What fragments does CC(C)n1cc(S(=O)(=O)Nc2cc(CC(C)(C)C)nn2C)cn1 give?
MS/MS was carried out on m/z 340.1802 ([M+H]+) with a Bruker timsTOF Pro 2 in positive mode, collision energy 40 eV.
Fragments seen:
strong (>30%): 166.1347 [C9H16N3+]
medium (5-30%): 110.0723 [C5H8N3+] 230.0973 [C9H16N3O2S+] 340.1816 [C15H26N5O2S+]
weak (<5%): 130.9918 [C3H3N2O2S+] 298.1335 [C12H20N5O2S+]
Ion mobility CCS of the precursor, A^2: 186.6
